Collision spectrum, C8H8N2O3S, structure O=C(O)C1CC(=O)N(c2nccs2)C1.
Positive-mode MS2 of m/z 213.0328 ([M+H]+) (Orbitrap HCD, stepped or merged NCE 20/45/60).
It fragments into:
peakList = {58.9947: 11, 85.0282: 13, 86.0056: 15, 101.0167: 24, 113.0166: 58, 139.0323: 8, 195.0225: 14, 213.0332: 100}
